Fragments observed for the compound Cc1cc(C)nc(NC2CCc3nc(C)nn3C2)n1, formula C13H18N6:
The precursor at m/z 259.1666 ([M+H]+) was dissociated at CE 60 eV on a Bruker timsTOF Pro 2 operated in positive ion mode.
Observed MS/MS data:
30-100% | 107.061 [C6H7N2+], 148.088 [C8H10N3+], 162.103 [C9H12N3+]
5-30% | 67.029 [C3H3N2+], 78.034 [C5H4N+], 80.050, 109.077 [C6H9N2+], 124.088 [C6H10N3+], 134.073 [C7H8N3+], 136.087 [C7H10N3+], 147.080 [C8H9N3+], 161.095 [C9H11N3+]
